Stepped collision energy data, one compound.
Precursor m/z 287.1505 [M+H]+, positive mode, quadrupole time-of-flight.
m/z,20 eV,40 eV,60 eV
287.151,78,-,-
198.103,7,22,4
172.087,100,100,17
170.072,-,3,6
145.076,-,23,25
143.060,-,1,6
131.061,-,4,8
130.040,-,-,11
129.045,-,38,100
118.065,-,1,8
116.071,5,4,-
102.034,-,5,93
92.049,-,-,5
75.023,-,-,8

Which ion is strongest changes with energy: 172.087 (C10H10N3+) at the low end, 129.045 (C8H5N2+) at the high end.
Dominant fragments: 198.103 C12H12N3+; 172.087 C10H10N3+; 129.045 C8H5N2+. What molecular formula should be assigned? C15H18N4O2. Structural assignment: COC(=O)CN1CCN(c2cnc3ccccc3n2)CC1.
